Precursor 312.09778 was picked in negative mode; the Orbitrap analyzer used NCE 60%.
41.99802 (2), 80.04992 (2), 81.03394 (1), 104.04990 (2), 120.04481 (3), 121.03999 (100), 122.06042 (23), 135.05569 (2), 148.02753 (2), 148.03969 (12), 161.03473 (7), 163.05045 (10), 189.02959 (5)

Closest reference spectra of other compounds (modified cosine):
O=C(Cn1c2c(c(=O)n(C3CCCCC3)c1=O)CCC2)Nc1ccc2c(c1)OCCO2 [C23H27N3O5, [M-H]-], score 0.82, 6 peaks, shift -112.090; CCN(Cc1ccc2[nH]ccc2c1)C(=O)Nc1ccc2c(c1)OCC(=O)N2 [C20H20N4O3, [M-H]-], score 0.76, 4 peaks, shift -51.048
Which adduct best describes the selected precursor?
[M-H]-
What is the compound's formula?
C16H15N3O4
Suggested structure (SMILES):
Cc1cc(C)c(C(=O)Nc2ccc3c(c2)NC(=O)CO3)c(=O)[nH]1
